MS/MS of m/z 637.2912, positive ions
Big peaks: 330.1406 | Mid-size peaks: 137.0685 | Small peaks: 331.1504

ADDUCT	[2M+Na]+
FORMULA	C13H20F3N3O2
SMILES	NC(=O)C1CCN(C(=O)NC2CCC(C(F)(F)F)CC2)C1
INSTRUMENT	Bruker timsTOF Pro 2
COLLISION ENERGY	60 eV
CCS	244.6
